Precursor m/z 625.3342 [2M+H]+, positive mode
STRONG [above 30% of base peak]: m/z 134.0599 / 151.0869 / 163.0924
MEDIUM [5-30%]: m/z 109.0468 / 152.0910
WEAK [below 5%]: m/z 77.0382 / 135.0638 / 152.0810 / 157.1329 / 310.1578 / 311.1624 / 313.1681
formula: C19H21FN2O
precursor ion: C38H43F2N4O2+
fragments: 151.0869 C8H11N2O+, 134.0599 C8H8NO+
diagnostic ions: 77.0382 = phenyl
smiles: NC(=O)c1cccc(CNC2(c3ccc(F)cc3)CCCC2)c1
instrument: Bruker timsTOF Pro 2
collision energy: 20/40/60 eV combined
ccs: 249.1
